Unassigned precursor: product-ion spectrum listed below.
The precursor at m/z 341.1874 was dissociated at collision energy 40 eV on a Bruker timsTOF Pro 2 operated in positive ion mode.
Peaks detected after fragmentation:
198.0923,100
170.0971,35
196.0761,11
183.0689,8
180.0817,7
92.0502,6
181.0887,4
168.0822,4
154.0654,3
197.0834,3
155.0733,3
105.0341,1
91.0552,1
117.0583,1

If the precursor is [M+H]+, then M = 341.1874 - 1.0073 = 340.1801 Da.
Mass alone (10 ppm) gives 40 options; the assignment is C20H24N2O3, error +4.2 ppm, RDBE 10.
My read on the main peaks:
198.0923 C13H12NO+, loss of C7H13NO2
196.0761 C13H10NO+, loss of C7H15NO2
183.0689 C12H9NO+, loss of C8H16NO2
180.0817 C13H10N+, loss of C7H15NO3
170.0971 C12H12N+, loss of C8H13NO3
Bond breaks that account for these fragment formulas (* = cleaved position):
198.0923 *Cc1cccc(OCc2ccccn2)c1
196.0761 *Cc1cccc(OCc2ccccn2)c1
183.0689 *c1cccc(OCc2ccccn2)c1
Result: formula C20H24N2O3, SMILES c1ccc(COc2cccc(CN3CCOCC34CCOC4)c2)nc1
WARNING: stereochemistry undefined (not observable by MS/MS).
